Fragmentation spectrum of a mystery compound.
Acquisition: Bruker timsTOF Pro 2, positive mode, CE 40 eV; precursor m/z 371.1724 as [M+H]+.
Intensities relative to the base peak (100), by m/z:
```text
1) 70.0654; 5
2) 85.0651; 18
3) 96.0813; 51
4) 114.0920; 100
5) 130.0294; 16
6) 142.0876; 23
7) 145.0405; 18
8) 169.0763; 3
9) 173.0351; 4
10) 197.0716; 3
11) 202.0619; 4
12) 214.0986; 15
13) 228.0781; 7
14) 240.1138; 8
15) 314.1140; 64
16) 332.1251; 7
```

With [M+H]+ as the ion type, we get M = 371.1724 - 1.0073 = 370.1651.
10 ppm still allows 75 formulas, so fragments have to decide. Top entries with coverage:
C12H19F5N8 -0.4 ppm, 89%
C17H27N2O5P -1.7 ppm, 95%
C19H22N4O4 +2.8 ppm, 98%
C11H26N6O6S +4.5 ppm, 88%
C13H23N8O3P +5.5 ppm, 96%
Formula C19H22N4O4 matches the most product ion signal (+2.8 ppm, 11 rings plus double bonds).
Reading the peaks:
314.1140 C16H16N3O4+, loss of C3H7N
145.0405 C8H5N2O+, loss of C11H18N2O3
142.0876 C7H12NO2+, loss of C12H11N3O2
130.0294 C8H4NO+, loss of C11H19N3O3
114.0920 C6H12NO+, loss of C13H11N3O3
96.0813 C6H10N+, loss of C13H13N3O4
85.0651 C5H9O+, loss of C14H14N4O3
Cleaved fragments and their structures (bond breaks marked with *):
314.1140 *C(=O)c1cccc(-c2noc(CN3CCCCC(O)C3=O)n2)c1
145.0405 *c1cccc(-c2noc(*)n2)c1
142.0876 *CN1CCCCC(O)C1=O
130.0294 *CNC(=O)c1cccc(*)c1
Best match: C=CCNC(=O)c1cccc(-c2noc(CN3CCCCC(O)C3=O)n2)c1 [C19H22N4O4]
